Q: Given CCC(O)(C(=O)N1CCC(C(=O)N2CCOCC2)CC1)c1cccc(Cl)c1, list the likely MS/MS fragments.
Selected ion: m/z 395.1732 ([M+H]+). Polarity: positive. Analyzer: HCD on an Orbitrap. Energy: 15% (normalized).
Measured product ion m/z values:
151.031 (29, C9H8Cl+), 179.026 (70, C10H8ClO+), 197.129 (159, C10H17N2O2+), 199.144 (77, C10H19N2O2+), 290.095 (21, C16H17ClNO2+), 349.168 (85, C19H26ClN2O2+), 377.163 (999, C20H26ClN2O3+), 395.173 (77, C20H28ClN2O4+)
